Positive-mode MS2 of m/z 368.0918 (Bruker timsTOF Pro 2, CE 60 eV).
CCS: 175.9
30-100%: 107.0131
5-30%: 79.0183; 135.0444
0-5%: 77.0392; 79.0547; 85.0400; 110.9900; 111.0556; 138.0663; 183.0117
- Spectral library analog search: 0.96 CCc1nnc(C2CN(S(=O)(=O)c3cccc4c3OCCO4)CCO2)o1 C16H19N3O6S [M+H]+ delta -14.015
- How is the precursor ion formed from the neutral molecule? [M+H]+
- Which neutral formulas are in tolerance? C15H17N3O6S (+2.0 ppm), C20H14FNO5 (-2.9 ppm), C16H10F5N5 (-3.0 ppm), C15H18Cl2F3N3 (+4.2 ppm); 131 CHNOPSFCl formulas within 10 ppm
- Composition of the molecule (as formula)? C15H17N3O6S
- Structure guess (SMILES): Cc1nnc(C2CN(S(=O)(=O)c3cccc4c3OCCO4)CCO2)o1
